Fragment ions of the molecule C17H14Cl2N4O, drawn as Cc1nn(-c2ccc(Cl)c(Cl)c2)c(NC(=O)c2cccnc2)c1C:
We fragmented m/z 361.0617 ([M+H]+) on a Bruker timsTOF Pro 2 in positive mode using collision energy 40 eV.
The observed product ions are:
78.0343 410 C5H4N+
106.0295 999 C6H4NO+
197.9878 22
254.0253 26 C11H10Cl2N3+
257.0251 109
361.0619 96 C17H15Cl2N4O+
